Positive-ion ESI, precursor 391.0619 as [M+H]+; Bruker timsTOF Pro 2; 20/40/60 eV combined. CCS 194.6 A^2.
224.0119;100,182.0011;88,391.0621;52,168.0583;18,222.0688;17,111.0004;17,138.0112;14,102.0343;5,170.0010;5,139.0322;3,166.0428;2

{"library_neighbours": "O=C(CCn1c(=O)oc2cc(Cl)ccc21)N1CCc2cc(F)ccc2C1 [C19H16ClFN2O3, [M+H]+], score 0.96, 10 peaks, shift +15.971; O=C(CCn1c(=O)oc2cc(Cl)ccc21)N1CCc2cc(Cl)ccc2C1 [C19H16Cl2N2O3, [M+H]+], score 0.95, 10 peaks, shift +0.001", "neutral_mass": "390.0538", "candidate_formulas": "C9H16ClF5N4O3S (-1.4 ppm), C19H16Cl2N2O3 (+2.1 ppm), C16H13F3O8 (-4.2 ppm); 219 CHNOPSFCl formulas within 10 ppm", "formula": "C19H16Cl2N2O3", "fragments": "224.0119 C10H7ClNO3+, 182.0011 C8H5ClNO2+, 168.0583 C9H11ClN+", "name": "6-chloro-3-[3-(7-chloro-1,2,3,4-tetrahydroisoquinolin-2-yl)-3-oxopropyl]-2,3-dihydro-1,3-benzoxazol-2-one", "smiles": "n1(CCC(=O)N2CCc3ccc(Cl)cc3C2)c(=O)oc2cc(Cl)ccc21"}
